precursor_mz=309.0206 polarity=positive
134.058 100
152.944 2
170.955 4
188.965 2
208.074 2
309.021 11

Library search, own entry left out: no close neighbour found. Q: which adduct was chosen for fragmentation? [M+H]+. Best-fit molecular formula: C12H9ClN4O2S. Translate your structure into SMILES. O=S(=O)(Nc1cccn2ncnc12)c1ccccc1Cl. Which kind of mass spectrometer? Orbitrap ID-X. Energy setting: NCE 30.
